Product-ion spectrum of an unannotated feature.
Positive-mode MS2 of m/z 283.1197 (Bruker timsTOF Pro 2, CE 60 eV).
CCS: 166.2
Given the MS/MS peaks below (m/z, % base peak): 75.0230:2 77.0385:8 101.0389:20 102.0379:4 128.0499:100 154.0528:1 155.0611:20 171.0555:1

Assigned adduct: [M+H]+. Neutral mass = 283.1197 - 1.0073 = 282.1124 Da.
Within 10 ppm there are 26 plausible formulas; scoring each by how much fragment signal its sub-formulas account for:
C15H14N4O2 +2.7 ppm, 97%
C8H11FN10O +8.1 ppm, 97%
C12H18N4O2S -9.3 ppm, 86%
Result: C15H14N4O2 (+2.7 ppm, RDBE 11). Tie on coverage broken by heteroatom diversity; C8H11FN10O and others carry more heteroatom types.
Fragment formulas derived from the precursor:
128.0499 C9H6N+, loss of C6H9N3O2
77.0385 C6H5+, loss of C9H10N4O2; phenyl
Proposed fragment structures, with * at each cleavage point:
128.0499 *c1ccc2ccccc2n1
Our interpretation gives N-[(1S)-1-[3-(quinolin-2-yl)-1,2,4-oxadiazol-5-yl]ethyl]acetamide (C15H14N4O2): CC(=O)NC(C)c1nc(-c2ccc3ccccc3n2)no1
